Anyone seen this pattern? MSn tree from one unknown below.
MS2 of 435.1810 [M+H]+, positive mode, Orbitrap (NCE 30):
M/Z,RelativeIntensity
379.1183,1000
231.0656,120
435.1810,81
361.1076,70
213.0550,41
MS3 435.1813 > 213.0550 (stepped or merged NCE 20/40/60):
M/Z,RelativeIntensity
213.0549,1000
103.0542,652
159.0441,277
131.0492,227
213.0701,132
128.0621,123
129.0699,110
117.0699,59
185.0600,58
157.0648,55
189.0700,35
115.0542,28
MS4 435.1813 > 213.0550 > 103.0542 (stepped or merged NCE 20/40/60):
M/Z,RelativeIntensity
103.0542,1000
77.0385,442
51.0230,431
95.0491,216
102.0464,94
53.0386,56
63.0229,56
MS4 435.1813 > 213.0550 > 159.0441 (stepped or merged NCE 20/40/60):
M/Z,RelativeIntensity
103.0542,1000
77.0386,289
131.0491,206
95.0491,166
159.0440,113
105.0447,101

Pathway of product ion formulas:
C26H27O6+ -(C13H18O3)-> C13H9O3+ -(C3H2O)-> C10H7O2+
Q: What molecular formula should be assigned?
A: C26H26O6
Q: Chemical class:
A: Isoflavonoids / Isoflavans
Q: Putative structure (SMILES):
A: COc1cc(O)ccc1-c1coc2c(CC=C(C)C)c3c(c(O)c2c1=O)C=CC(C)(C)O3
